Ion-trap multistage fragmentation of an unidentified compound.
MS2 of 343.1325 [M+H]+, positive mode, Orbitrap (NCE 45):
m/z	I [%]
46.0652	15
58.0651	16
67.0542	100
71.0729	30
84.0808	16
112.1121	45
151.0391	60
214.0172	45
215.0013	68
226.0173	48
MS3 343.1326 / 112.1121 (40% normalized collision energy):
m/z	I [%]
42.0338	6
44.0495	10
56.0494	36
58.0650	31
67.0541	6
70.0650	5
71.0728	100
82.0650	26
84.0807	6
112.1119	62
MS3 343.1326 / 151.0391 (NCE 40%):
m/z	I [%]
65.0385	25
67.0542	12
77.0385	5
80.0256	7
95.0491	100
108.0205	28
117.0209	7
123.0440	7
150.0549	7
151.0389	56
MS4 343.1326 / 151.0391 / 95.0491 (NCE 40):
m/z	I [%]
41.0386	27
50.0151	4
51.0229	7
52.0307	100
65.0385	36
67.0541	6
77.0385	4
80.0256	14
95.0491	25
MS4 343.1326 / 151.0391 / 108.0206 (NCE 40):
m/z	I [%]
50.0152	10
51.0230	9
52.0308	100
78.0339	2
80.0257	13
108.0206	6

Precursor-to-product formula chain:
C15H23N2O5S+, minus C8H9NO5S gives C7H14N+
C15H23N2O5S+, minus C7H16N2O2S gives C8H7O3+, minus C2O2 gives C6H7O+
C15H23N2O5S+, minus C7H16N2O2S gives C8H7O3+, minus C2H3O gives C6H4O2+
Which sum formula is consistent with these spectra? C15H22N2O5S
Structure, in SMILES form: COc1ccc(C(=O)O)c(S(=O)(=O)NCC2CC(N(C)C)C2)c1
